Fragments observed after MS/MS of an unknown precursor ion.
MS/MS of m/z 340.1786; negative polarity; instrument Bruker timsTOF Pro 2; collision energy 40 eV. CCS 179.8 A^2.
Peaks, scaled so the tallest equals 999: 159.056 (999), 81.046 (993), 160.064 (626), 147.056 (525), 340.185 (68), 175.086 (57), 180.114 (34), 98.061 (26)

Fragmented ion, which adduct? [M-H]-. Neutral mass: 341.1852. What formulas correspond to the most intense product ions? 159.056 C9H7N2O-; 147.056 C8H7N2O-; 81.046 C4H5N2-. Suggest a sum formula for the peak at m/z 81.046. C4H5N2-. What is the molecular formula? C18H23N5O2. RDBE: 10. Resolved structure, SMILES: C(CCNC(=O)CCc1c(C)[nH]c(=O)c(C#N)c1C)n1ccnc1C.
